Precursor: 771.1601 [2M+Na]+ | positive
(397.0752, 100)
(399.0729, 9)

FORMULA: C17H15FN4O3S
INSTRUMENT: Bruker timsTOF Pro 2
COLLISION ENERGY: 20 eV
CCS: 249.3
